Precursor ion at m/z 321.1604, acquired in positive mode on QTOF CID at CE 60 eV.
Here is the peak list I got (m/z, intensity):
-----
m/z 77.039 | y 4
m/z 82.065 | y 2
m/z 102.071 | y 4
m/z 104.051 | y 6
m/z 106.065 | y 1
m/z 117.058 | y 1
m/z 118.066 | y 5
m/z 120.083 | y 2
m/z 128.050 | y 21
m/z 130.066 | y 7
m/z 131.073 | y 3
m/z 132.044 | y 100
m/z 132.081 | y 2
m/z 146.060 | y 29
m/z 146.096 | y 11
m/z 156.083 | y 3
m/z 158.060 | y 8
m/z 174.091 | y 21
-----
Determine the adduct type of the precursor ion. [M+H]+
Formula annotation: C17H21FN2O3
Assigned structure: O=C1Nc2ccccc2CC1CCC(=O)N1CC(F)CC1CO
